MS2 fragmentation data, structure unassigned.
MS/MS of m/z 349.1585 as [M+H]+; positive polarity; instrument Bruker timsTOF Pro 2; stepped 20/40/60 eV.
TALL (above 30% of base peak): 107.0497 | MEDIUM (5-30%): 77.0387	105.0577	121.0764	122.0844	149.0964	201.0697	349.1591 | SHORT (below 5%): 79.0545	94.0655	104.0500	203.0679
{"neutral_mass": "348.1508", "formula": "C18H24N2O3S", "smiles": "Cc1ccc(NC(C)CCc2ccc(O)cc2)cc1NS(C)(=O)=O", "name": "N-(5-{[4-(4-hydroxyphenyl)butan-2-yl]amino}-2-methylphenyl)methanesulfonamide"}
